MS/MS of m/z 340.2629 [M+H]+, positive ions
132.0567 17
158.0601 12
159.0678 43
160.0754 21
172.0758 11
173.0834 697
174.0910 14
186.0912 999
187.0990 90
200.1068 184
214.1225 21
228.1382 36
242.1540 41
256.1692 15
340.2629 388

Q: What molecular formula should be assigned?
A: C23H33NO
Q: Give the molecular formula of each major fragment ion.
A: 200.1068 C13H14NO+; 186.0912 C12H12NO+; 173.0834 C11H11NO+
Q: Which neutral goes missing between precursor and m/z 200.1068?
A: C10H20
Q: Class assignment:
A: Organoheterocyclic compounds > Quinolines and derivatives
Q: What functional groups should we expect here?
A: benzene ring, pyridine, long alkyl chain
Q: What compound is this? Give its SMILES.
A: CCCCC=CCCCCCCCc1cc(=O)c2ccccc2n1C
Q: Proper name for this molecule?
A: Evocarpine
Q: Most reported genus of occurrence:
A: Tetradium
Q: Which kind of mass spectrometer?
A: Orbitrap ID-X
Q: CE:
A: 60% (normalized)
